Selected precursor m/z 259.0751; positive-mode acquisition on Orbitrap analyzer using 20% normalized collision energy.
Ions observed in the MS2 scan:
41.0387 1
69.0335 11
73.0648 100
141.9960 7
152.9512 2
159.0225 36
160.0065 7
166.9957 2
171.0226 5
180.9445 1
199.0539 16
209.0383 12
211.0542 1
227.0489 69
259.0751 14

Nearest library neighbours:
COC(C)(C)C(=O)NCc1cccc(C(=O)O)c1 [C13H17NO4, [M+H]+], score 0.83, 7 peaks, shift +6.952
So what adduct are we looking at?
[M+H]+
Calculate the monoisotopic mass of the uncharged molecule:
258.0674
Candidate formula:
C10H14N2O4S
What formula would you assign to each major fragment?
227.0489 C9H11N2O3S+; 159.0225 C5H7N2O2S+; 73.0648 C4H9O+
Enter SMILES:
COC(C)(C)C(=O)NCc1nc(C(=O)O)cs1
